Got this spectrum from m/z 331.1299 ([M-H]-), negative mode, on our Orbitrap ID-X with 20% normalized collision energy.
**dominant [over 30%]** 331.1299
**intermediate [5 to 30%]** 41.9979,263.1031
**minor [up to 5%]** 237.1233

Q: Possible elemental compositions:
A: C17H20N2O5 (-0.1 ppm), C15H22F2N2O2S (+0.5 ppm), C10H23ClF2N6S (+3.1 ppm), C18H16N6O (-4.2 ppm); 29 CHNOPSFCl formulas within 5 ppm
Q: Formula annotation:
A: C17H20N2O5
Q: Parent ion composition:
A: C17H19N2O5-
Q: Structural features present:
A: amide; methoxy; benzene ring; furan
Q: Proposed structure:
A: COc1cc(OC)cc(C(=O)NCCCNC(=O)c2ccco2)c1
